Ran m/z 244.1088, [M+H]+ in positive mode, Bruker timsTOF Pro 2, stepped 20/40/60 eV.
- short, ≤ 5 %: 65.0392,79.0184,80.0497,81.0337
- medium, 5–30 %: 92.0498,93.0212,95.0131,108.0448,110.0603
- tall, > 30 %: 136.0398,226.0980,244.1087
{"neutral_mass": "243.1008", "formula": "C13H13N3O2", "fragments": "226.0980 C13H12N3O+, 136.0398 C7H6NO2+, 108.0448 C6H6NO+, 93.0212 C5H3NO+, 92.0498 C6H6N+", "neutral_losses": "H2O (water) to 226.0980", "groups": "amide; methoxy; pyridine", "smiles": "COc1ccc(C(=O)Nc2cccc(C)n2)cn1", "name": "6-methoxy-N-(6-methylpyridin-2-yl)pyridine-3-carboxamide"}
